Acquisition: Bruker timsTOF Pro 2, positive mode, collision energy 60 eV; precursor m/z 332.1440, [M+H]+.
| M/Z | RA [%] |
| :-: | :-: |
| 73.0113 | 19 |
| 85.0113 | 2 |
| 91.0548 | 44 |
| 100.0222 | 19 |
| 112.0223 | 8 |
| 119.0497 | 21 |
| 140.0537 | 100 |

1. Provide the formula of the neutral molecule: C17H21N3O2S
2. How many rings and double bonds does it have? 9
3. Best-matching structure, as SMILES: CC(C)(NC(=O)CNC(=O)c1ccccc1C)c1ncc(C)s1
